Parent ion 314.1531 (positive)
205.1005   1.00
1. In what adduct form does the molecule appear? [M+H]+
2. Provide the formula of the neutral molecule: C14H23N3O3S
3. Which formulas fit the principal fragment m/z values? 205.1005 C8H17N2O2S+
4. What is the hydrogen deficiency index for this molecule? 5
5. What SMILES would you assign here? c1cnc(OCC2CCN(S(=O)(=O)N(C)C)CC2)c(C)c1
6. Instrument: Orbitrap ID-X
7. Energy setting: NCE 20%
